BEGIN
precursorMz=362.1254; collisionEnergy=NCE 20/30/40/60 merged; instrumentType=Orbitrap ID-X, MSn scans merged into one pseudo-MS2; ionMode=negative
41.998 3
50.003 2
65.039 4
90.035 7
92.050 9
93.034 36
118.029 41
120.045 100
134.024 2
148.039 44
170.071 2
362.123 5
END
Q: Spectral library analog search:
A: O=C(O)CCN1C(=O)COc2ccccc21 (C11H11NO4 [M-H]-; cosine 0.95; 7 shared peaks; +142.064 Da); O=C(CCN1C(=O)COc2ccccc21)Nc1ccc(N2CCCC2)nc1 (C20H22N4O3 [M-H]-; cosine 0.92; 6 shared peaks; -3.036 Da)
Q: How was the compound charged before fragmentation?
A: [M-H]-
Q: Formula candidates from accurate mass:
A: C11H27ClFN5OS2 (-0.8 ppm), C19H17N5O3 (-1.3 ppm), C14H20F3N5OS (-3.8 ppm), C13H23Cl2N7O (-4.0 ppm); 43 CHNOPSFCl formulas within 5 ppm
Q: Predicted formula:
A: C19H17N5O3
Q: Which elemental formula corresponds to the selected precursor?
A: C19H16N5O3-
Q: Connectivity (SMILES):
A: C(NC(=O)Cn1c(=O)oc2ccccc21)c1cc(-c2cccnc2)nn1C
